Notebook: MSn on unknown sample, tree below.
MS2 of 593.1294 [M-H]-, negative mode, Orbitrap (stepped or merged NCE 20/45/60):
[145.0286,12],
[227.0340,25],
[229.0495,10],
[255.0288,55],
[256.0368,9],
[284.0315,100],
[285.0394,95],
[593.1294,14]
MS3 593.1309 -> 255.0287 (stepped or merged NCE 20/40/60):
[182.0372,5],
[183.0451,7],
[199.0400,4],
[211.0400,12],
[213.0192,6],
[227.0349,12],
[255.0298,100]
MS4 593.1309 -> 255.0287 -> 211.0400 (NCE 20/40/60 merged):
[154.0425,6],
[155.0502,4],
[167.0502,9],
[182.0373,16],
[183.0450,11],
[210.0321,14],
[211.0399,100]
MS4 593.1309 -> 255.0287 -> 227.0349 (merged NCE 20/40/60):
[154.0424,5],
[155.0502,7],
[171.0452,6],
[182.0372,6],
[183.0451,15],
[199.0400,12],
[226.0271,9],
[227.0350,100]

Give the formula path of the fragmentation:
C30H25O13- -(C16H18O8)-> C14H7O5- -(CO2)-> C13H7O3-
C30H25O13- -(C16H18O8)-> C14H7O5- -(CO)-> C13H7O4-
Molecular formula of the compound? C30H26O13. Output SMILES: c1cc(O)ccc1C=CC(=O)OCC1OC(Oc2c(-c3ccc(O)cc3)oc3cc(O)cc(O)c3c2=O)C(O)C(O)C1O. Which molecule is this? Tiliroside. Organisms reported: Quercus ilex, Phlomoides spectabilis, among others.
